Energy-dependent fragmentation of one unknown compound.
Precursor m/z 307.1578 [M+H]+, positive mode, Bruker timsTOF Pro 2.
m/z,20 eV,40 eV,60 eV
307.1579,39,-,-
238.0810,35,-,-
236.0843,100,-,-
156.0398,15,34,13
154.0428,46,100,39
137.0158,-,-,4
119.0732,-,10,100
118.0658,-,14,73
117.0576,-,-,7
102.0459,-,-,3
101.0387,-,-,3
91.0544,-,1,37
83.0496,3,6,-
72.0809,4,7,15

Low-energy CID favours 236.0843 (C13H15ClNO+), whereas high-energy CID favours 119.0732 (C8H9N+).
Q: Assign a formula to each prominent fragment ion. 236.0843 C13H15ClNO+; 154.0428 C8H9ClN+; 119.0732 C8H9N+; 118.0658 C8H8N+; 91.0544 C7H7+; 72.0809 C4H10N+
Identify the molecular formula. C17H23ClN2O
Structure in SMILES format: O=C(NCC(c1ccccc1Cl)N1CCCC1)C1CCC1
Give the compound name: N-[2-(2-chlorophenyl)-2-(pyrrolidin-1-yl)ethyl]cyclobutanecarboxamide
